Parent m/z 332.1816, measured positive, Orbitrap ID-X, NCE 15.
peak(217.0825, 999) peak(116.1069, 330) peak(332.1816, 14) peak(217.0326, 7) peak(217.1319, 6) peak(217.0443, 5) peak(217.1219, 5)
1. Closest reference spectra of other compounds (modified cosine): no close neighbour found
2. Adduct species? [M+H]+
3. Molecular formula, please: C20H23F2NO
4. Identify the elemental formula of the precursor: C20H24F2NO+
5. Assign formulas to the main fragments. 217.0825 C14H11F2+, 116.1069 C6H14NO+
6. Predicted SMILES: CC(OCCN1CCCC1)(c1ccc(F)cc1)c1ccc(F)cc1
7. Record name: 1-{2-[1,1-bis(4-fluorophenyl)ethoxy]ethyl}pyrrolidine
